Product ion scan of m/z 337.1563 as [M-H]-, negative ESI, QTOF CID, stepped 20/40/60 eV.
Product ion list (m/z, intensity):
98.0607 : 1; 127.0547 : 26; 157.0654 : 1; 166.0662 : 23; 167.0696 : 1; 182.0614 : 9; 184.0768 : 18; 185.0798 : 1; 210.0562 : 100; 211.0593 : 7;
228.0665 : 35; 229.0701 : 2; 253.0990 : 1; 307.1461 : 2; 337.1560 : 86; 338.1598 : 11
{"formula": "C20H22N2O3", "smiles": "O=C(NCC(=O)N1CCOCC12CCC2)c1ccc2ccccc2c1"}
